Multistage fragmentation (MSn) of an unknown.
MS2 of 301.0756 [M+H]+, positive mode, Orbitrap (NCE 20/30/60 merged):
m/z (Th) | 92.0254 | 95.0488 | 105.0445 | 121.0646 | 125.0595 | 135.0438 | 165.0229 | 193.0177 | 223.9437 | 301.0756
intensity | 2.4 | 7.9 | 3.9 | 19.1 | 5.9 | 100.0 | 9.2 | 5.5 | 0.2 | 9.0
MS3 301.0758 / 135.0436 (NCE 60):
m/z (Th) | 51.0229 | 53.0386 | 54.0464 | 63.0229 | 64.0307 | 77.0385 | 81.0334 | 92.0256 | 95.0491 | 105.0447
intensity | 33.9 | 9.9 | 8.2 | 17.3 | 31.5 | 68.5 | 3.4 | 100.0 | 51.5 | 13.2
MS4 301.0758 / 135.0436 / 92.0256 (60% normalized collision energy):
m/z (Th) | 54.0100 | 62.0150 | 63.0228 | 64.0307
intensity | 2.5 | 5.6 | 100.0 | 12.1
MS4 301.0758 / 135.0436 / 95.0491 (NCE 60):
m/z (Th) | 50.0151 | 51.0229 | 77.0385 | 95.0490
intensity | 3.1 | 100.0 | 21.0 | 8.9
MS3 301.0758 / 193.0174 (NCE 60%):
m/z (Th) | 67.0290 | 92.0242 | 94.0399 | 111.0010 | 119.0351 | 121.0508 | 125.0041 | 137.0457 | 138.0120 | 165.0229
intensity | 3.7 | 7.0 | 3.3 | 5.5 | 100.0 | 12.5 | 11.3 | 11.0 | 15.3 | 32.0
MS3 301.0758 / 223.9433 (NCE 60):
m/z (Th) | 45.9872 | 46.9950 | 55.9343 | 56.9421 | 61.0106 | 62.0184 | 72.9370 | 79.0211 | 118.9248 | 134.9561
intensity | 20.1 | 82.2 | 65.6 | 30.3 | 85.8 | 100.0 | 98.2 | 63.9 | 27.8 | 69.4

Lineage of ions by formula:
C14H13N4O2S+, minus C6H6N4S gives C8H7O2+, minus C2H3O gives C6H4O+
C14H13N4O2S+, minus C6H6N4S gives C8H7O2+, minus C2O gives C6H7O+
C14H13N4O2S+, minus C7H8O gives C7H5N4OS+
- Which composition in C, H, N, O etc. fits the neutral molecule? C14H12N4O2S
- Report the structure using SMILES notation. COc1ccc(C(=O)CSc2ncnc3nc[nH]c23)cc1
